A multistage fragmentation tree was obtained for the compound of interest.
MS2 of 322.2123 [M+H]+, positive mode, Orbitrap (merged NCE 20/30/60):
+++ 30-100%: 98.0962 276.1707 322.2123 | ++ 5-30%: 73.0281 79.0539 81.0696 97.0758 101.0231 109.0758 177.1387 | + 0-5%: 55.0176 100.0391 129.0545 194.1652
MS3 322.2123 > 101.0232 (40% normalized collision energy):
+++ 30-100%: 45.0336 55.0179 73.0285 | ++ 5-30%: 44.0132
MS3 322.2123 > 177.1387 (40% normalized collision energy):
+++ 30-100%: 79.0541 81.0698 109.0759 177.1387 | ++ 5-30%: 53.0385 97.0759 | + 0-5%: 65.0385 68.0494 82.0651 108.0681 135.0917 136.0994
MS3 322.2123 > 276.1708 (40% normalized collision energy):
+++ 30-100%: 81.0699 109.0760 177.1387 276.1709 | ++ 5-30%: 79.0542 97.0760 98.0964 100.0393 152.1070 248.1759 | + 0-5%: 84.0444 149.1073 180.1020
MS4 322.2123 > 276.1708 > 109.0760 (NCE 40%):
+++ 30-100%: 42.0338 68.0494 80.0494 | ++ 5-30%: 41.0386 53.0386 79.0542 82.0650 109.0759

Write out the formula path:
C17H28N3O3+ -(C13H23N3)-> C4H5O3+
C17H28N3O3+ -(C6H11NO3)-> C11H17N2+
C17H28N3O3+ -(C2H6O)-> C15H22N3O2+ -(C9H13NO2)-> C6H9N2+
Q: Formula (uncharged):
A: C17H27N3O3
Q: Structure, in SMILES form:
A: CCOC(=O)CCC(=O)N1CCC(Cn2nc(C)cc2C)CC1
